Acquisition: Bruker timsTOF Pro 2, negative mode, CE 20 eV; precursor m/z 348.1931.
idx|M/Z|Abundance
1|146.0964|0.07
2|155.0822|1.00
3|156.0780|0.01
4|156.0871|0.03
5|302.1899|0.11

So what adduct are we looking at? [M+HCOO]-
Which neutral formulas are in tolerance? C17H25N3O2 (+0.7 ppm), C10H25N9S (-1.5 ppm), C14H26FN3O3 (-3.0 ppm), C15H30NO3P (-4.7 ppm), C13H21N9 (+9.6 ppm); 10 CHNOPSFCl formulas within 10 ppm
Assigned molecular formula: C17H25N3O2
Determine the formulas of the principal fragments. 302.1899 C17H24N3O2-; 155.0822 C7H11N2O2-; 146.0964 C10H12N-
What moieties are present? amide, aniline nitrogen, benzene ring
Connectivity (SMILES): C(=O)(CNC(=O)CCN1c2ccccc2CCC1C)NCC
